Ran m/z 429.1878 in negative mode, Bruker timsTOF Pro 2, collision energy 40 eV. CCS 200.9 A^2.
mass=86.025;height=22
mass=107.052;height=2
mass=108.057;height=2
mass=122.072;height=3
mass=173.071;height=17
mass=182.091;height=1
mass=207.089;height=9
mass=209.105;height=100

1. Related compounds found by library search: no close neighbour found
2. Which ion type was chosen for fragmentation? [M+HCOO]-
3. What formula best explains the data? C19H24N6O3
4. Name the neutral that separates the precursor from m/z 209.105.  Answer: C11H12N2O3
5. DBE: 11
6. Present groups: amide; alcohol; benzene ring; pyrazole
7. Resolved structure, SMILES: Cc1ccc(-c2nnc(C(C)Nc3cnn(CC(=O)NCCO)c3)o2)cc1C
